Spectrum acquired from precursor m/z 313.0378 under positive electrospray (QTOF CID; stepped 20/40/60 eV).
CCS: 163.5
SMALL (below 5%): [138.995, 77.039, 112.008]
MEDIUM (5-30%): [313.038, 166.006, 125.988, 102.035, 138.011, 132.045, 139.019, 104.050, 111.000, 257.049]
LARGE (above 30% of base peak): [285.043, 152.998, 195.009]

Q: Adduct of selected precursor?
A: [M+H-NH3]+
Q: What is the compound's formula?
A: C16H12ClN3O3
Q: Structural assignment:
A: N#Cc1ccccc1OCC(=O)Nc1cccc(Cl)c1C(N)=O
